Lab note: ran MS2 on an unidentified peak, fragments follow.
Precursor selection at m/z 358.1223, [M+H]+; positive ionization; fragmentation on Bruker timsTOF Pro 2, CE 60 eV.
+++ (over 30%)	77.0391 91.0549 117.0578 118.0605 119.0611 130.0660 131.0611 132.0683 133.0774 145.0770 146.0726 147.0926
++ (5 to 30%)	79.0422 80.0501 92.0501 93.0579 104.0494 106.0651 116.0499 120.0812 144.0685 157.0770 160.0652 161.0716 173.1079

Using [M+H]+, the arithmetic 358.1223 - 1.0073 gives 357.1150 Da for M.
Only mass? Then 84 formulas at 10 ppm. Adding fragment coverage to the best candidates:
C18H19N3O3S +0.9 ppm, 100%
C11H19N9OS2 -1.0 ppm, 100%
C17H21ClFNO4 +2.0 ppm, 100%
C13H14F3N7O2 -3.0 ppm, 100%
C15H17F2N3O5 +3.9 ppm, 100%
Candidates C18H19N3O3S and C11H19N9OS2 share identical fragment coverage; final call C18H19N3O3S (+0.9 ppm, RDBE 11).
Annotated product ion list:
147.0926 C9H11N2+, loss of C9H9NO3S
146.0726 C8H8N3+, loss of C10H12O3S
145.0770 C9H9N2+, loss of C9H11NO3S
133.0774 C8H9N2+, loss of C10H11NO3S
131.0611 C8H7N2+, loss of C10H13NO3S
130.0660 C9H8N+, loss of C9H12N2O3S
119.0611 C7H7N2+, loss of C11H13NO3S
117.0578 C8H7N+, loss of C10H13N2O3S
77.0391 C6H5+, loss of C12H15N3O3S; phenyl
Assign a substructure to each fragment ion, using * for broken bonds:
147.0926 *C(c1cccnc1)N(*)C1CC1
145.0770 *C(c1cccnc1)N(*)C1CC1
77.0391 *c1ccccc1
The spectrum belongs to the C18H19N3O3S compound O=C1CC(NS(=O)(=O)c2ccccc2)C(c2cccnc2)N1C1CC1.
Isomeric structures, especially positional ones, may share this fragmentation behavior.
